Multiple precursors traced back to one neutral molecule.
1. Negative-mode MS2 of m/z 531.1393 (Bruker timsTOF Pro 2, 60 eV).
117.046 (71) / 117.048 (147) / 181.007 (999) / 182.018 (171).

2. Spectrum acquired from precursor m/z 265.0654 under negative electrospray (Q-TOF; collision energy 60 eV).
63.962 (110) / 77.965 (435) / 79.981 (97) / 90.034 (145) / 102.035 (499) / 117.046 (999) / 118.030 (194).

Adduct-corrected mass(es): 266.0733 from 531.1393 as [2M-H]-; 266.0727 from 265.0654 as [M-H]-.
formula: C12H14N2O3S
fragments: from the [M-H]- precursor, 102.035 C7H4N-, 79.981 H2NO2S-, 77.965 NO2S-, 63.962 O2S-
smiles: c1c(C#N)cccc1S(=O)(=O)NC1CC(C)(O)C1
